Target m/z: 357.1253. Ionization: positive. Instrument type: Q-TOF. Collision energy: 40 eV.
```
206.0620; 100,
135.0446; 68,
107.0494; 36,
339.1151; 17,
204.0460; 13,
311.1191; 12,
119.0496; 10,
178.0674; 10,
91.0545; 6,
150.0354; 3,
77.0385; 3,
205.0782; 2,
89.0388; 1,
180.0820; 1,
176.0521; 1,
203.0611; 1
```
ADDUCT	[M+H]+
FORMULA	C19H17FN2O4
DIAGNOSTIC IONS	91.0545 = benzyl/tropylium; 77.0385 = phenyl
RDBE	12
GROUPS	carboxylic acid; amide; lactam; benzene ring; aryl fluoride
SMILES	C1(=O)CCCN1c1ccc(F)c(C(=O)NCc2ccc(C(=O)O)cc2)c1
